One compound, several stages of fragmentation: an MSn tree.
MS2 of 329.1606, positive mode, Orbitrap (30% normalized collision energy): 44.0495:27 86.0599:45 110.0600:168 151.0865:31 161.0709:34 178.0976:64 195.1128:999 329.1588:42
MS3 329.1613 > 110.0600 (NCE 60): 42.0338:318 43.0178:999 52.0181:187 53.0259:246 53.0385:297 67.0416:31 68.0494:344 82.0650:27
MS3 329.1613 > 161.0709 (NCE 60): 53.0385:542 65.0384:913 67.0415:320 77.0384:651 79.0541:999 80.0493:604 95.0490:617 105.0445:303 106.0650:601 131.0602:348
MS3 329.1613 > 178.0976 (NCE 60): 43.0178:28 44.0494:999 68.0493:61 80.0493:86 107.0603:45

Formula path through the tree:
C17H21N4O3+ -(C11H13N3O2)-> C6H8NO+
C17H21N4O3+ -(C8H12N2O2)-> C9H9N2O+
C17H21N4O3+ -(C8H9NO2)-> C9H12N3O+
What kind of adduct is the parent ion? [M+H]+. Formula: C17H20N4O3. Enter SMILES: c1(-c2cnn(CCNC(=O)CCc3c(C)noc3C)c2)ccco1.
